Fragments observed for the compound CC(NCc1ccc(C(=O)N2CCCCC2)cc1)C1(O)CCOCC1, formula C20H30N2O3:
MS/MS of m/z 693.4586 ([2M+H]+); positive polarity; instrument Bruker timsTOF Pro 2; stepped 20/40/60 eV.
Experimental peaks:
347.2340 100 C20H31N2O3+
329.2236 23 C20H29N2O2+
202.1233 29 C13H16NO+
174.1284 2 C12H16N+
CCS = 264.0
